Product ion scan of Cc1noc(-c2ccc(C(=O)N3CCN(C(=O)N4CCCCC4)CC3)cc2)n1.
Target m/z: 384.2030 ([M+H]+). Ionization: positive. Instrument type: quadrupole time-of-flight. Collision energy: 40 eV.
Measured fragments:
major [30-100%]: m/z 112.076 [C6H10NO+] 187.051 [C10H7N2O2+]
moderate [5-30%]: m/z 159.056 [C9H7N2O+]
minor [0-5%]: m/z 69.070 [C5H9+] 103.018 [C7H3O+]
CCS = 193.8
